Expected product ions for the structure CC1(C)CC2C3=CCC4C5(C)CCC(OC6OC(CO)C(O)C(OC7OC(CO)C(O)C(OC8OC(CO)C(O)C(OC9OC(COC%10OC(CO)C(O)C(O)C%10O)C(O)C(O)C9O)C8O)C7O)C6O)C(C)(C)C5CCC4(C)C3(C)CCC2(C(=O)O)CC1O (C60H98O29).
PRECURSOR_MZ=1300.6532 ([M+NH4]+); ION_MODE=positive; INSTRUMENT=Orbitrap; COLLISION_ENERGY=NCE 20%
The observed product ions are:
# w [≤ 5 %]
437.3427,455.3522
# m [5–30 %]
85.0281,127.0387,163.0597,289.0924,425.3419
# s [> 30 %]
145.0493,325.1131
